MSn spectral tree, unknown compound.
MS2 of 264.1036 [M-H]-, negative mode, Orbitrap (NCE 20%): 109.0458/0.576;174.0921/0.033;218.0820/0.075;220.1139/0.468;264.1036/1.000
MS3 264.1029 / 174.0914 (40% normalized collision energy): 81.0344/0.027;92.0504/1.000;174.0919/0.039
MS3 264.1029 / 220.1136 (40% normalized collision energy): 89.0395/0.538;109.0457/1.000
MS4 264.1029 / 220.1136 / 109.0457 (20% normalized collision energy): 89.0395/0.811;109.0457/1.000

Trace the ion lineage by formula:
C14H15FNO3-, minus C3H3FO2 gives C11H12NO-
C14H15FNO3-, minus CO2 gives C13H15FNO-, minus C6H9NO gives C7H6F-
FORMULA: C14H16FNO3
SMILES: Cc1ccc(C(=O)N2CCC(C)(C(=O)O)C2)c(F)c1
NAME: 1-(2-fluoro-4-methylbenzoyl)-3-methylpyrrolidine-3-carboxylic acid
